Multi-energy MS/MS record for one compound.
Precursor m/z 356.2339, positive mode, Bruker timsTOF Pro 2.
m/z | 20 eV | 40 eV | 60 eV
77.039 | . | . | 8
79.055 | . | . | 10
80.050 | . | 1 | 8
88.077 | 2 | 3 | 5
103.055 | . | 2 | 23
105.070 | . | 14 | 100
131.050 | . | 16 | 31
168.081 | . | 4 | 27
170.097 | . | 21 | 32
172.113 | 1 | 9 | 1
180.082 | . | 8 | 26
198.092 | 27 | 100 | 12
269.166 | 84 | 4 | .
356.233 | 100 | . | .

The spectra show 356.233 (C21H30N3O2+) as the strongest signal at low energy, with 105.070 (C8H9+) taking its place at high energy.
- Which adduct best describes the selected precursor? [M+H]+
- Give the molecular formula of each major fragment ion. 269.166 C17H21N2O+, 198.092 C13H12NO+, 180.082 C13H10N+, 170.097 C12H12N+, 168.081 C12H10N+, 105.070 C8H9+, 103.055 C8H7+, 79.055 C6H7+
- Assigned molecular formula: C21H29N3O2
- Annotation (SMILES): c1ccc(C(=O)NCC(C)(C)N2CCOCC2)n1CCc1ccccc1
